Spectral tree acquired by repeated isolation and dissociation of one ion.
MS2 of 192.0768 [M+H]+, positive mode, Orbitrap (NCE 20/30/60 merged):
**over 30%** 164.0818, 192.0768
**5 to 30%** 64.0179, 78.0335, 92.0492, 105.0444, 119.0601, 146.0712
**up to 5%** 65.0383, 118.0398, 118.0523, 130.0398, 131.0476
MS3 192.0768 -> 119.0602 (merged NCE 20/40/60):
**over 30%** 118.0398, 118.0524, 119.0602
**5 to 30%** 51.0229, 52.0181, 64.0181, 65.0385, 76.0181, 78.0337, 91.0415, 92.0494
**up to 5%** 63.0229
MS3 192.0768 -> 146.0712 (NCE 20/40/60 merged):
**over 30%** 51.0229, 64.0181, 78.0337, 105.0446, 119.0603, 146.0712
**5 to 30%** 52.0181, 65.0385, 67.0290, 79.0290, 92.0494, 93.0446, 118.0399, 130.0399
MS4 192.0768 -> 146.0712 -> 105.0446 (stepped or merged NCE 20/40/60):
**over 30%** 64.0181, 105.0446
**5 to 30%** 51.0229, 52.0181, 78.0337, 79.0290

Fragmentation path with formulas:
C9H10N3O2+ -(CH2O2)-> C8H8N3+ -(C2H3N)-> C6H5N2+
Elemental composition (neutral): C9H9N3O2. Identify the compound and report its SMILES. Cc1nn(C)c2nc(C(=O)O)ccc12. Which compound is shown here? 1,3-dimethyl-1H-pyrazolo[3,4-b]pyridine-6-carboxylic acid.
